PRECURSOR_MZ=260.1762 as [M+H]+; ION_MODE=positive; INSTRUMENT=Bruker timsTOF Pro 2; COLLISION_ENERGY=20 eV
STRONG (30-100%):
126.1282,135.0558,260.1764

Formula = C15H21N3O
Fragments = 135.0558 C7H7N2O+, 126.1282 C8H16N+
Smiles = Cc1ccc(NC(=O)N2CC(C3CCCC3)C2)cn1
